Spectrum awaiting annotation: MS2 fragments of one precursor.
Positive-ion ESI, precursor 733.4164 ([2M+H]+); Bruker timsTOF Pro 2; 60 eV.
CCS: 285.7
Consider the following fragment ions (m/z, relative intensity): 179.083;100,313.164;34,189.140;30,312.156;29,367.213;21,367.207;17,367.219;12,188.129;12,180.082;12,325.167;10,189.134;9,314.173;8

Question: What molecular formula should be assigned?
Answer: C21H26N4O2
Question: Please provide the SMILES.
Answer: CC1Cc2c(C(=O)N3CCN(CC4CC4)c4ccccc43)n[nH]c2C(C)O1
